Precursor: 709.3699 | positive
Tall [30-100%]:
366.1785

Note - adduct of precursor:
[2M+Na]+
Monoisotopic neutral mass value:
343.1896
Molecular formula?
C19H25N3O3
Major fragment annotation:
366.1785 C19H25N3NaO3+
Instrument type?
Bruker timsTOF Pro 2
Collision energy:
40 eV
Collision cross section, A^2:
270.4
